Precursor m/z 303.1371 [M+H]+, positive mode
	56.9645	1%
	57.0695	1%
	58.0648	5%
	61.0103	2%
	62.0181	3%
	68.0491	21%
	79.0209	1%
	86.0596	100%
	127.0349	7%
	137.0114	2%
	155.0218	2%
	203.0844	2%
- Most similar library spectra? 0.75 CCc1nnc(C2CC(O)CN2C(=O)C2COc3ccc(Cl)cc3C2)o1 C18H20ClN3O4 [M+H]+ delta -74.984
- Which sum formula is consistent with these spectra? C13H22N2O4S
- Formula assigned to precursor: C13H23N2O4S+
- Peak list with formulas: 86.0596 C4H8NO+; 68.0491 C4H6N+; 58.0648 C3H8N+
- Top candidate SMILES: CC(C)(C)OC(=O)N1CC(O)CC1C(=O)N1CCSC1
- Instrument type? Orbitrap ID-X
- Energy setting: NCE 60
